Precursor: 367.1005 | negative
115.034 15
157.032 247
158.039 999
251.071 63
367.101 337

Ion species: [M-H]-
Which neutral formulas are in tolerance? C16H21ClN4O2S (+1.1 ppm), C16H23F3O2S2 (-3.7 ppm), C17H22ClN2O3P (+5.8 ppm), C8H20Cl2F2N8O2 (+6.4 ppm); 133 CHNOPSFCl formulas within 10 ppm
Which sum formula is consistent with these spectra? C16H21ClN4O2S
Annotated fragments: 158.039 C5H8N3OS-
Annotated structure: CCCn1c(O)nnc1SC(C(=O)Nc1ccccc1Cl)C(C)C
Instrument: Bruker timsTOF Pro 2
Collision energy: 20 eV
CCS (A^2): 184.0
